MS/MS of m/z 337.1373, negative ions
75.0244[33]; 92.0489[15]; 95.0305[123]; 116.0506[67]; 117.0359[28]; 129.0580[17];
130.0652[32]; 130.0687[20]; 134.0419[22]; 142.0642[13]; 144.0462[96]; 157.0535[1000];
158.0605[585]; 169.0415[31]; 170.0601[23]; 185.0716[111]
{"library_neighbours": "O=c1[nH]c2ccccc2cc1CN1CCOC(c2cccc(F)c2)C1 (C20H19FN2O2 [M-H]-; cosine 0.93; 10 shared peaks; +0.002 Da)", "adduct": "[M-H]-", "candidate_formulas": "C10H20F2N8OS (-0.9 ppm), C20H19FN2O2 (+4.5 ppm), C12H20F6N2O2 (+5.0 ppm), C10H23N6O5P (-6.4 ppm); 52 CHNOPSFCl formulas within 10 ppm", "formula": "C20H19FN2O2", "smiles": "O=c1[nH]c2ccccc2cc1CN1CCOC(c2ccccc2F)C1", "name": "3-{[2-(2-fluorophenyl)morpholin-4-yl]methyl}-1,2-dihydroquinolin-2-one", "instrument": "Bruker timsTOF Pro 2", "collision_energy": "60 eV", "ccs": "184.6"}
